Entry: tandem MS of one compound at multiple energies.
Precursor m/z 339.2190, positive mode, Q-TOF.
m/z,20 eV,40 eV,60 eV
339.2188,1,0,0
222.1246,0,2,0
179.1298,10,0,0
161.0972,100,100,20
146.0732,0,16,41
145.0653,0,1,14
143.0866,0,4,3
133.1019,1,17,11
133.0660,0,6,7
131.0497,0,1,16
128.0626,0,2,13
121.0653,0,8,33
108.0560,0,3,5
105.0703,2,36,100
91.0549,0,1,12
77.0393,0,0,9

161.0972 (C11H13O+) rules the low-energy spectrum, and 105.0703 (C8H9+) rules the high-energy one.
{"adduct": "[M+H]+", "fragments": "161.0972 C11H13O+; 146.0732 C8H8N3+; 145.0653 C10H9O+; 133.1019 C10H13+; 131.0497 C9H7O+; 128.0626 C10H8+; 121.0653 C8H9O+; 105.0703 C8H9+", "formula": "C20H26N4O", "smiles": "Cc1ccc2c(c1)C(NC1CCN(c3ncccn3)CC1)CCCO2"}
